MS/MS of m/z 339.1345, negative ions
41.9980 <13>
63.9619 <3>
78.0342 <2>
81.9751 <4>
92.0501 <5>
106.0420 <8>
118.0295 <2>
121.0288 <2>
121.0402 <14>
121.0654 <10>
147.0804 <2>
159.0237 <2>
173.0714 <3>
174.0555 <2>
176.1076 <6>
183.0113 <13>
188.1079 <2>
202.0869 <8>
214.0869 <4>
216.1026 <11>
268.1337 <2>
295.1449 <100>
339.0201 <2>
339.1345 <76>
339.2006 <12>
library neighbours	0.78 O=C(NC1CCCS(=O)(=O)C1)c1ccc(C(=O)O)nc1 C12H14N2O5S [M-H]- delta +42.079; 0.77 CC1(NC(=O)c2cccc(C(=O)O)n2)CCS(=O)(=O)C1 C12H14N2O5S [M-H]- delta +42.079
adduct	[M-H]-
neutral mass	340.1423
formula	C19H20N2O4
smiles	COc1cccc(CC2CCCN2C(=O)c2cncc(C(=O)O)c2)c1
instrument	Orbitrap ID-X
collision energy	merged NCE 20/30/45/60
